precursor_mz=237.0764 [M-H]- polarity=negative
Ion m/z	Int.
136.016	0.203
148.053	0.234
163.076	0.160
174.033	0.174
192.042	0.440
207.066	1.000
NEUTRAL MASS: 238.0841
FORMULA: C12H14O5
CLASS: Benzenoids > Tetralins
GROUPS: ketone, phenol, alcohol, methoxy, benzene ring
SMILES: COc1cc2c(c(O)c1CO)C(=O)CCC2O
INSTRUMENT: Orbitrap ID-X
COLLISION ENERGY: NCE 45
